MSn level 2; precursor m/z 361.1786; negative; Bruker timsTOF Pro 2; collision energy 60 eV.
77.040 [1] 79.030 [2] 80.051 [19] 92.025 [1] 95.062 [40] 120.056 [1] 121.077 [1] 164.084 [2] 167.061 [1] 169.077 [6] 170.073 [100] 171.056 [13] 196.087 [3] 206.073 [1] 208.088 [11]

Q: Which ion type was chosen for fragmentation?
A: [M-H]-
Q: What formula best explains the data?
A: C20H22N6O
Q: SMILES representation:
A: n1c(N2CCN(C(=O)c3n[nH]c(C)c3C)CC2)ccnc1-c1ccccc1
